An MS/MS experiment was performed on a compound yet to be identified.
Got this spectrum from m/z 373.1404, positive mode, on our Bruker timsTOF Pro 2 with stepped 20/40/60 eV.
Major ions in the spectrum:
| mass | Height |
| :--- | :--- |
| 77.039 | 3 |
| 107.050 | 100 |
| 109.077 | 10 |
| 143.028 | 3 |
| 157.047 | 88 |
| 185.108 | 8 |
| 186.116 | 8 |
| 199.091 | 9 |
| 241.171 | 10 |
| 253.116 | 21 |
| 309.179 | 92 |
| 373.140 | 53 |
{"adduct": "[M+H]+", "neutral_mass": "372.1319", "precursor_ion": "C17H23F2N2O3S+", "fragments": "157.047 C8H7F2O+", "formula": "C17H22F2N2O3S", "rdbe": "7", "groups": "sulfone, benzene ring, imidazole", "smiles": "CCCCn1c(S(=O)(=O)Cc2ccc(OC(F)F)cc2)nc(C)c1C"}
